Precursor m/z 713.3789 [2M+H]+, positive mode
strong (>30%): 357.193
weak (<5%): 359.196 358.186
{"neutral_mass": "356.1848", "formula": "C19H24N4O3", "instrument": "Bruker timsTOF Pro 2", "collision_energy": "20 eV", "ccs": "285.0"}
